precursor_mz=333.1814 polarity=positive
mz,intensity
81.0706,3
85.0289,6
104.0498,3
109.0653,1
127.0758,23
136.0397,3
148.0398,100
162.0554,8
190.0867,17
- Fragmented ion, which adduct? [M+H]+
- Theoretical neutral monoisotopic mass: 332.1736
- What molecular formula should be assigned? C18H24N2O4
- Deduced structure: O=C(CCC1CCCO1)NC(c1ccc2[nH]c(=O)oc2c1)C(C)C
- Instrument: Bruker timsTOF Pro 2
- Which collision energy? 40 eV
- Collision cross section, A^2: 188.1
